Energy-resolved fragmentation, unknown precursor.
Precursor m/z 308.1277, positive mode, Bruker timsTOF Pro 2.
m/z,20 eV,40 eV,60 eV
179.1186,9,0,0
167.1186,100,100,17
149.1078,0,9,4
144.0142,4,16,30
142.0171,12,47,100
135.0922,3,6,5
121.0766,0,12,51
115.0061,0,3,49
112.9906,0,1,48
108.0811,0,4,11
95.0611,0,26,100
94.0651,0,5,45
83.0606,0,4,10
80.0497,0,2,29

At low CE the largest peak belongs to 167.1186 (C9H15N2O+); by high CE, 142.0171 (C5H5ClN3+) is largest.
{"adduct": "[M+H]+", "formula": "C14H18ClN5O", "smiles": "Cn1cc(C2OCCCC2CNc2ncc(Cl)cn2)cn1"}
